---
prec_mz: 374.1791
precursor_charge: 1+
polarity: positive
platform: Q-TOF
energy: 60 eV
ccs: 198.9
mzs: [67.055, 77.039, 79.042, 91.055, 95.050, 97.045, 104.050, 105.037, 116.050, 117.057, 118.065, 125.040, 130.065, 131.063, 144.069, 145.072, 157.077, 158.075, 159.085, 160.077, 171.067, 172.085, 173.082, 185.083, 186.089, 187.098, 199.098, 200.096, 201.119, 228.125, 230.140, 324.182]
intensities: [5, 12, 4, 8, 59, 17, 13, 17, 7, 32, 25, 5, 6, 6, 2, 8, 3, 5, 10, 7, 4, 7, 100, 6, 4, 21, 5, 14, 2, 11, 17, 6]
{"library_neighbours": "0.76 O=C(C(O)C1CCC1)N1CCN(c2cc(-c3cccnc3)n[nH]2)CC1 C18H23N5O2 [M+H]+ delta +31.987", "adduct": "[M+H]+", "formula": "C19H21F2N5O", "fragments": "230.140 C12H16N5+, 187.098 C10H11N4+, 173.082 C9H9N4+, 118.065 C8H8N+, 105.037 C4H5F2N+, 104.050 C7H6N+, 97.045 C6H6F+, 95.050 C6H7O+", "smiles": "O=C(N1CCN(c2cc(-c3cccnc3)n[nH]2)CC1)C12CCCC1C2(F)F"}
